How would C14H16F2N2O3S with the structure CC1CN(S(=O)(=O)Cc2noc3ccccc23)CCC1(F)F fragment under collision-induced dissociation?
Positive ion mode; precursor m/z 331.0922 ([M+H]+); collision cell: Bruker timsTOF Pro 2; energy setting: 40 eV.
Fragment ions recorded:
77.0399 = 35%
99.0616 = 4% [C6H8F+]
102.0348 = 16%
104.0505 = 35%
105.0345 = 12%
130.0409 = 6%
132.0451 = 100%
134.0781 = 5% [C6H10F2N+]
148.0942 = 10%
182.0453 = 2% [C6H10F2NOS+]
225.0332 = 3% [C9H9N2O3S+]
